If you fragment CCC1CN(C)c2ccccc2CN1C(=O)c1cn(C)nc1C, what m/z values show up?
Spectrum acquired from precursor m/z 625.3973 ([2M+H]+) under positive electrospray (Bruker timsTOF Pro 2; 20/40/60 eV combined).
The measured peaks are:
strong (>30%): 123.056 313.203
medium (5-30%): 174.129 194.129
Collision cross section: 237.1
